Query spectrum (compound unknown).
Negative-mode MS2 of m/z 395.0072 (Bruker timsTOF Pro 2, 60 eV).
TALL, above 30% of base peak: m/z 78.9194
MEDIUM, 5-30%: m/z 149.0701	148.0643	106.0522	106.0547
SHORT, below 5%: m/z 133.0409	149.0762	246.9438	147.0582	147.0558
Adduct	[M-H]-
Neutral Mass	396.0143
Precursor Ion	C16H16BrN2O3S-
Fragments	148.0643 C8H8N2O-; 106.0547 C6H6N2-; 78.9194 Br-
Formula	C16H17BrN2O3S
Rdbe	9
Smiles	CC(=O)Nc1ccc(NS(=O)(=O)c2cc(Br)c(C)cc2C)cc1
